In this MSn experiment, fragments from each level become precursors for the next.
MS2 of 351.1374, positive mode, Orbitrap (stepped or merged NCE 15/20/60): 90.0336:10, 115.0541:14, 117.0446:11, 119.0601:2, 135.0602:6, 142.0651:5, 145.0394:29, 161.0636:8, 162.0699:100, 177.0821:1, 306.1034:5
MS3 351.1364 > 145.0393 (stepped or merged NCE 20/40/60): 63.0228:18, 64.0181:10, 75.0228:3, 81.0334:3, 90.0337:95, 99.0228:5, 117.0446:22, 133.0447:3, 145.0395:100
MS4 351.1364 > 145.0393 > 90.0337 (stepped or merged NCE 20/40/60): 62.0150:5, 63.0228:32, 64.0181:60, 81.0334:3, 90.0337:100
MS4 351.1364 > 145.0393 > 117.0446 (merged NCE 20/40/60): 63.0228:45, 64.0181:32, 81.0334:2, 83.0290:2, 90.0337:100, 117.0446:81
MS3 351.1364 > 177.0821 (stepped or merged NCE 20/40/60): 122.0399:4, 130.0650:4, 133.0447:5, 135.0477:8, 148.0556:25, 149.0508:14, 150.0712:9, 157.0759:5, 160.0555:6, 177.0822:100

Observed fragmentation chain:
C18H16FN6O+ -(C8H6N4O)-> C10H10FN2+
1. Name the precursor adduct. [M+H]+
2. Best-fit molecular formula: C18H15FN6O
3. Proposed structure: O=C(NCCc1c[nH]c2ccc(F)cc12)c1ccccc1-n1cnnn1
